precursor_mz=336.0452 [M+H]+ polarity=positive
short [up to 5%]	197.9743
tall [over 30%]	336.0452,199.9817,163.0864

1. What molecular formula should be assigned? C13H14BrN5O
2. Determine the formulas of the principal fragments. 199.9817 C6H7BrN3+, 163.0864 C9H11N2O+
3. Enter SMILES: O=c1cc(C2CC2)ncn1CCNc1ncc(Br)cn1
4. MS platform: Orbitrap ID-X
5. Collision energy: 20% (normalized)
